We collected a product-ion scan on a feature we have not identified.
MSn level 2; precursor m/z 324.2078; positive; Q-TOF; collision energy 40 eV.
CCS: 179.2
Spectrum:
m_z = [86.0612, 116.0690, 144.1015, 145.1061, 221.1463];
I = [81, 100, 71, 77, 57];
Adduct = [M+H]+
Formula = C17H26FN3O2
Smiles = CCC(O)C(=O)NCCCN1CCN(c2ccccc2F)CC1
